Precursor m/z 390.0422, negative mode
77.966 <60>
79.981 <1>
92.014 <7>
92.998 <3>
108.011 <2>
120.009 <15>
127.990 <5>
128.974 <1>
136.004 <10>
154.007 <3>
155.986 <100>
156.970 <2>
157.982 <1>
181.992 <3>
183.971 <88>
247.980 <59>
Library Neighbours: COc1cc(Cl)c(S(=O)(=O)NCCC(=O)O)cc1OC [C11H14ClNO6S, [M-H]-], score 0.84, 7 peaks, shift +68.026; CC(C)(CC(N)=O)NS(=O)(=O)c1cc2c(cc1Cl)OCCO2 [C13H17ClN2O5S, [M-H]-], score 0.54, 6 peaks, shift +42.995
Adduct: [M-H]-
Neutral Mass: 391.0493
Formula: C15H18ClNO7S
Fragments: 247.980 C8H7ClNO4S-, 183.971 C6H2NO4S-, 77.966 NO2S-
Groups: carboxylic acid, sulfonamide, benzene ring, aryl chloride
Smiles: O=C(O)C1(CNS(=O)(=O)c2cc3c(cc2Cl)OCCO3)CCOCC1
Instrument: Bruker timsTOF Pro 2
Collision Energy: 60 eV
Ccs: 183.8
